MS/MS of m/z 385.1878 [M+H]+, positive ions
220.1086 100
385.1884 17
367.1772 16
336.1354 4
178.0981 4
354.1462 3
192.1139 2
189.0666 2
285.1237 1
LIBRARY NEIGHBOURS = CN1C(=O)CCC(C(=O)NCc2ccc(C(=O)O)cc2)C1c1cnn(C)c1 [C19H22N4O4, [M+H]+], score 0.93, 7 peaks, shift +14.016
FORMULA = C20H24N4O4
SMILES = CN(Cc1ccc(C(=O)O)cc1)C(=O)C1CCC(=O)N(C)C1c1cnn(C)c1
NAME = 4-({N-methyl-1-[1-methyl-2-(1-methyl-1H-pyrazol-4-yl)-6-oxopiperidin-3-yl]formamido}methyl)benzoic acid
INSTRUMENT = Bruker timsTOF Pro 2
COLLISION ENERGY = 20 eV
CCS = 186.1
